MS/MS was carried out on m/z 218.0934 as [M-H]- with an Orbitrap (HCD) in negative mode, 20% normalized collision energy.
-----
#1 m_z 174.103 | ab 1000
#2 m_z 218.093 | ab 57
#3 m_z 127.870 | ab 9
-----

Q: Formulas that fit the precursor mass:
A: C11H13N3O2 (-0.5 ppm), C6H14ClN7 (+3.4 ppm)
Q: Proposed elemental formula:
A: C11H13N3O2
Q: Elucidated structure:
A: Cc1cc(C(=O)O)c2cnn(C(C)C)c2n1
